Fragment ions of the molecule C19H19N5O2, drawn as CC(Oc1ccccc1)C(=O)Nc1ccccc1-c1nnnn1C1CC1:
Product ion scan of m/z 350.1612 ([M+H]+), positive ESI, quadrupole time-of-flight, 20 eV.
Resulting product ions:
pic 202.1093 intensité 100
pic 228.1248 intensité 40
pic 121.0654 intensité 33
pic 145.0766 intensité 7
pic 350.1621 intensité 7
pic 200.1187 intensité 6
pic 174.1031 intensité 5
pic 159.0923 intensité 4
CCS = 178.8
